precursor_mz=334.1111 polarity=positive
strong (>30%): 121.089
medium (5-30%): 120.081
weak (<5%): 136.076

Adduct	[M+H]+
Formula	C17H19NO4S
Fragments	121.089 C8H11N+, 120.081 C8H10N+
Smiles	Cc1cccc(N(C)S(=O)(=O)c2ccc(CCC(=O)O)cc2)c1
Instrument	Bruker timsTOF Pro 2
Collision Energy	20 eV
Ccs	165.9
